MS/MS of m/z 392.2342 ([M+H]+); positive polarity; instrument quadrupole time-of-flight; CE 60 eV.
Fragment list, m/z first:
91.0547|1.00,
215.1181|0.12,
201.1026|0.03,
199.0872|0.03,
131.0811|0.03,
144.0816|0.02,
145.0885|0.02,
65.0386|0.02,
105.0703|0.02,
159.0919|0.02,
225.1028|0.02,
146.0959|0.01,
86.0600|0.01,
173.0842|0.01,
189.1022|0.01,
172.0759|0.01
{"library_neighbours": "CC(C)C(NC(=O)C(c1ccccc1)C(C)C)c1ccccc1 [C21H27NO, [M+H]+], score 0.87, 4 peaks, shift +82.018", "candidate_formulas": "C12H32F2N7O3P (-0.8 ppm), C24H29N3O2 (+2.4 ppm), C16H33F4N3OS (-2.9 ppm), C16H34ClN7S (-4.0 ppm), C21H30F5N (-7.5 ppm); 45 CHNOPSFCl formulas within 10 ppm", "formula": "C24H29N3O2", "fragments": "215.1181 C13H15N2O+; 201.1026 C12H13N2O+; 91.0547 C7H7+", "rdbe": "12", "smiles": "Cc1coc(-c2cc(NC(C)C3CN(Cc4ccccc4)CCO3)ccc2C)n1"}
